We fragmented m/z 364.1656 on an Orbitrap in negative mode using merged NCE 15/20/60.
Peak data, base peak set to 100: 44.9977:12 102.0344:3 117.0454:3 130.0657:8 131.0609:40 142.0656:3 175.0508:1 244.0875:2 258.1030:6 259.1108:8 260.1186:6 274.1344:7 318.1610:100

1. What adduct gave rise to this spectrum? [M+HCOO]-
2. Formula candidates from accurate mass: C13H18FN9 (+1.5 ppm), C20H21N3O (-3.3 ppm), C14H26ClF4N (-5.0 ppm); 11 CHNOPSFCl formulas within 5 ppm
3. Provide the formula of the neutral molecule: C20H21N3O
4. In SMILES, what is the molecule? Cc1[nH]c2ccccc2c1Cc1nc2ccccc2n1CC(C)O
